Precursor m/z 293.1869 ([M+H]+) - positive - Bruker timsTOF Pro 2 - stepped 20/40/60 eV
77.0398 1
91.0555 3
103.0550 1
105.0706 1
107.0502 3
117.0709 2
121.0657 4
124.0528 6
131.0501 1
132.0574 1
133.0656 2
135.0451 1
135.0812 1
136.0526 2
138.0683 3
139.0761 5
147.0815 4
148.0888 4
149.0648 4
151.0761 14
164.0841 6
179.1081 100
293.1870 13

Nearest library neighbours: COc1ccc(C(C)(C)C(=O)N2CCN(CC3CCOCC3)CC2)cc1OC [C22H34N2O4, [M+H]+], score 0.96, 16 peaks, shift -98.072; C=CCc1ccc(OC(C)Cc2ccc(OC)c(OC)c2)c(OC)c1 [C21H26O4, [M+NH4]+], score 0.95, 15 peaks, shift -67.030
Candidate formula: C16H24N2O3
What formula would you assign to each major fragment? 179.1081 C11H15O2+, 164.0841 C10H12O2+, 147.0815 C10H11O+, 139.0761 C8H11O2+, 124.0528 C7H8O2+
How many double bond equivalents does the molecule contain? 6
Tentative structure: COc1ccc(C(C)(C)C(=O)N2CCC(N)C2)cc1OC
